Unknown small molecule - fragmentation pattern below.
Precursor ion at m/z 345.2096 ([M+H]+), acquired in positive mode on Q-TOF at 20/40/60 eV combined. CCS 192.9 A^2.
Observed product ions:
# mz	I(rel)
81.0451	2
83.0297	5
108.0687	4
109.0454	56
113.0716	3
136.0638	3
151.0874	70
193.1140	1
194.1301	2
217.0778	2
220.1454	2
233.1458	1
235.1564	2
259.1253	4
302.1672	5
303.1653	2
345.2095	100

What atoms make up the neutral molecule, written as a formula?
C19H25FN4O
Please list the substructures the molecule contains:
amide, tertiary amine, benzene ring, piperazine, pyrazole, aryl fluoride
Predicted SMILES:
CC(C)c1cc(C(=O)N2CCN(Cc3ccccc3F)CC2)n(C)n1
Record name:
1-[(2-fluorophenyl)methyl]-4-[1-methyl-3-(propan-2-yl)-1H-pyrazole-5-carbonyl]piperazine
